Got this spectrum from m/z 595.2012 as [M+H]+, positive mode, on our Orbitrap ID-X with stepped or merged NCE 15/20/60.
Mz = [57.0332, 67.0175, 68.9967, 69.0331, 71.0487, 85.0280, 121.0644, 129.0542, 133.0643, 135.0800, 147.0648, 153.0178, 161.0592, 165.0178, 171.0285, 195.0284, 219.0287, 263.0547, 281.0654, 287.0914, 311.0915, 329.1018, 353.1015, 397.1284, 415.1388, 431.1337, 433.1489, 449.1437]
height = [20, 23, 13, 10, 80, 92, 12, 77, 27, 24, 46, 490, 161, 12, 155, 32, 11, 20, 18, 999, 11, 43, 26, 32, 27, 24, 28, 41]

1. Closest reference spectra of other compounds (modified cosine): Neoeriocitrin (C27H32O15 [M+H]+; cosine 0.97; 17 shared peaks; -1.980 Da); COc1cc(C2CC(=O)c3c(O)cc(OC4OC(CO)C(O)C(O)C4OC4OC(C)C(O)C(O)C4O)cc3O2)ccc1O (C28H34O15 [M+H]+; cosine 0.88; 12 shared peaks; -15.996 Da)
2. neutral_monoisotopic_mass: 594.1949
3. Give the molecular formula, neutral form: C28H34O14
4. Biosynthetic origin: Shikimates and Phenylpropanoids; Flavonoids
5. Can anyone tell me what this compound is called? Poncirin
6. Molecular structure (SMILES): COc1ccc(C2CC(=O)c3c(O)cc(OC4OC(CO)C(O)C(O)C4OC4OC(C)C(O)C(O)C4O)cc3O2)cc1
